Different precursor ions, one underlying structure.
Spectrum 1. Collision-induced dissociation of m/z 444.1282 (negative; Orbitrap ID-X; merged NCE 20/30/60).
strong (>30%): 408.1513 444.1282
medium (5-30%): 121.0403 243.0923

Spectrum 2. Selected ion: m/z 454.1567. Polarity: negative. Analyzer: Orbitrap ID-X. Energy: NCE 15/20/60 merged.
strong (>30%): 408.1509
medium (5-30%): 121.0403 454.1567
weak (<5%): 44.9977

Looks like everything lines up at 409.1588 from 444.1282 as [M+Cl]-; 409.1585 from 454.1567 as [M+HCOO]- neutral.
Formula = C23H21F2N3O2
Fragments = from the [M+Cl]- precursor, 408.1513 C23H20F2N3O2-; 121.0403 C6H5N2O-
Smiles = Cc1cc(CNC(=O)c2cncc(C(=O)NCc3ccc(F)c(C)c3)c2)ccc1F
